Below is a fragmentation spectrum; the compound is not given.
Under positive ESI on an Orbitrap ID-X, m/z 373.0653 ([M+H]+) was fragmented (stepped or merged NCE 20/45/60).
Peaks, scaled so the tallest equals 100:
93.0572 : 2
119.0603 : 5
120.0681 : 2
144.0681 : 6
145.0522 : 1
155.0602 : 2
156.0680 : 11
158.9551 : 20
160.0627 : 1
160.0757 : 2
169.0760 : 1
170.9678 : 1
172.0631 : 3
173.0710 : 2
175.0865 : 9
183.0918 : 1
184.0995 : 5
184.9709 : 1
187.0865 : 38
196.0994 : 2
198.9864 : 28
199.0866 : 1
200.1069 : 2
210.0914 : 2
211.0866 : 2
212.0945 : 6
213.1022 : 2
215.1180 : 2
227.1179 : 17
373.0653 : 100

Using [M+H]+, the arithmetic 373.0653 - 1.0073 gives 372.0580 Da for M.
Elemental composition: C17H17BrN4O, -1.5 ppm, RDBE 11.
Fragments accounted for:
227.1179 C14H15N2O+, loss of C3H3BrN2
212.0945 C13H12N2O+, loss of C4H6BrN2
198.9864 C7H8BrN2+, loss of C10H10N2O
187.0865 C11H11N2O+, loss of C6H7BrN2
184.0995 C12H12N2+, loss of C5H6BrN2O
175.0865 C10H11N2O+, loss of C7H7BrN2
158.9551 C4H4BrN2+, loss of C13H14N2O
156.0680 C10H8N2+, loss of C7H10BrN2O
144.0681 C9H8N2+, loss of C8H10BrN2O
These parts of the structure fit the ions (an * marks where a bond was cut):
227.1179 *CC1CN(c2ccnc3ccc(OC)cc23)C1
212.0945 *C1CN(c2ccnc3ccc(OC)cc23)C1
198.9864 *CC(C*)Cn1cc(Br)cn1
184.0995 *c1ccc2nccc(N3CC(*)C3)c2c1
The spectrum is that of 4-{3-[(4-bromo-1H-pyrazol-1-yl)methyl]azetidin-1-yl}-6-methoxyquinoline, C17H17BrN4O, SMILES COc1ccc2nccc(N3CC(Cn4cc(Br)cn4)C3)c2c1.
Heads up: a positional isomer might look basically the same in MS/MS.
